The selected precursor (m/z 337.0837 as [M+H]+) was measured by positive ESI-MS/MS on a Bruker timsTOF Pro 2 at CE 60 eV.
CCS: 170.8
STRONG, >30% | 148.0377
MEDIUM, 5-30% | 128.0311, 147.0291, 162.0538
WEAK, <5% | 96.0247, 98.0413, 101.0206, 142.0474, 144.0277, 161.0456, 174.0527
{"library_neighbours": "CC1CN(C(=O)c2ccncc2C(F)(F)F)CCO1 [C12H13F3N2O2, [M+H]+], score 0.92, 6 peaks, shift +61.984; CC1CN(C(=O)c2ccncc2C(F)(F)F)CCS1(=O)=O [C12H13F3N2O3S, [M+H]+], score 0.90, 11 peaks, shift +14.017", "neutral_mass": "336.0755", "formula": "C13H15F3N2O3S", "rdbe": "6", "smiles": "CC1CN(C(=O)c2ccncc2C(F)(F)F)CCS(=O)(=O)C1"}
